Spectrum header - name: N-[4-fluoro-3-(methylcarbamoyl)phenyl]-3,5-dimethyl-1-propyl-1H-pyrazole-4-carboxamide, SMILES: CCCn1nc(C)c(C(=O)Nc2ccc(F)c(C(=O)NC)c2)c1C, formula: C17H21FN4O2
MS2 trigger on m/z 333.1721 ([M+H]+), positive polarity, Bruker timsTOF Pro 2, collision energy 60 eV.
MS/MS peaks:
82.029 (2.5) 97.077 (4.9)[C5H9N2+] 108.025 (2.2)[C6H3FN+] 123.056 (100.0)[C6H7N2O+] 165.103 (6.9)[C9H13N2O+]
CCS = 175.1
